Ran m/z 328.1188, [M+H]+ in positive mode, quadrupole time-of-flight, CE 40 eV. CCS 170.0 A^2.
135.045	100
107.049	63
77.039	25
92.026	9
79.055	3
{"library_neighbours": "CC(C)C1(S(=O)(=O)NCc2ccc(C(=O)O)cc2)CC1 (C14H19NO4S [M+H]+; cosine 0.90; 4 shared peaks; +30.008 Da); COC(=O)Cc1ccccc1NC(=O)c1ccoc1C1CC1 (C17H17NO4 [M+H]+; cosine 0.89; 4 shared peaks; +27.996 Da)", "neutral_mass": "327.1107", "formula": "C18H17NO5", "fragments": "135.045 C8H7O2+, 107.049 C7H7O+, 77.039 C6H5+", "smiles": "COC(=O)C1CN(C(=O)c2cccc(OC)c2)c2ccccc2O1", "name": "methyl 4-(3-methoxybenzoyl)-3,4-dihydro-2H-1,4-benzoxazine-2-carboxylate"}
